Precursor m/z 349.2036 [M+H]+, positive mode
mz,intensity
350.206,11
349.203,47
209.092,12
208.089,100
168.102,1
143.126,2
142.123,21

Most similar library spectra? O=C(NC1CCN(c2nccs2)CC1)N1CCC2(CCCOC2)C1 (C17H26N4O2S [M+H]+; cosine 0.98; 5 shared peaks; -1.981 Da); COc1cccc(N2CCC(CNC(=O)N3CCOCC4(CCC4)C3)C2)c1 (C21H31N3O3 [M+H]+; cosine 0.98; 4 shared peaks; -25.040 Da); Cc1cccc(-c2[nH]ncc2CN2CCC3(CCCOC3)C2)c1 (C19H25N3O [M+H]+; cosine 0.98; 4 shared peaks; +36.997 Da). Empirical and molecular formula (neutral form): C18H25FN4O2. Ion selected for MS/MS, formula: C18H26FN4O2+. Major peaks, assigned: 208.089 C10H11FN3O+, 142.123 C8H16NO+. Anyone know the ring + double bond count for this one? 8. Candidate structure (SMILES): O=C(NC1CCN(c2ncccc2F)C1)N1CCOC2(CCCC2)C1. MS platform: Bruker timsTOF Pro 2. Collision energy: 20 eV. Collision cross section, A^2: 182.9.
